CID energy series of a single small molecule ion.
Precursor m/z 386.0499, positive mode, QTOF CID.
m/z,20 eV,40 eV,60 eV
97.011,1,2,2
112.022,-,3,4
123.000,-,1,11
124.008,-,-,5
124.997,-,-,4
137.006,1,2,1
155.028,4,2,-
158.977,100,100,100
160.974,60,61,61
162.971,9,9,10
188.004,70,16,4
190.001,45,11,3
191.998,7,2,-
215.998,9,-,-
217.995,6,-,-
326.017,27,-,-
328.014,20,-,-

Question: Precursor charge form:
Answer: [M+H]+
Question: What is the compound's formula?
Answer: C16H17Cl2N3O2S
Question: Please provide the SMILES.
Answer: CN(Cc1ccc(Cl)c(Cl)c1)C(=O)CC(NC(N)=O)c1cccs1
Question: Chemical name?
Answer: 3-(carbamoylamino)-N-[(3,4-dichlorophenyl)methyl]-N-methyl-3-(thiophen-2-yl)propanamide
